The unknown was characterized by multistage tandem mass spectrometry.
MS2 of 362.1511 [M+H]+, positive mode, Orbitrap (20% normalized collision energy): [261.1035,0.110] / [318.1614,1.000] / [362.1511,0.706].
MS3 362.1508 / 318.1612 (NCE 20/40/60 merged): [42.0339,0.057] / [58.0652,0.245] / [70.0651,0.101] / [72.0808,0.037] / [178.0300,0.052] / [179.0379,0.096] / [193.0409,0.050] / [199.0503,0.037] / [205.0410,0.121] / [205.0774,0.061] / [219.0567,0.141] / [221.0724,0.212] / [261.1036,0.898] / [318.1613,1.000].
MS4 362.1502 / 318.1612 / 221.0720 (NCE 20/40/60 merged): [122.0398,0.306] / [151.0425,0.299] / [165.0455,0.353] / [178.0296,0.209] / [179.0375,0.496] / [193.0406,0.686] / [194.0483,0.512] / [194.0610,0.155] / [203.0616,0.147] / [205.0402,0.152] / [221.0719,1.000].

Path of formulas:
C18H21FN3O4+, minus CO2 gives C17H21FN3O2+, minus C6H11N gives C11H10FN2O2+
1. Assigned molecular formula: C18H20FN3O4
2. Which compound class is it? Quinolines and derivatives / Quinoline carboxylic acids
3. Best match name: Levofloxacin
4. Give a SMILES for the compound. CC1COc2c(N3CCN(C)CC3)c(F)cc3c(=O)c(C(=O)O)cn1c23
5. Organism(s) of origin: Streptomyces hygroscopicus
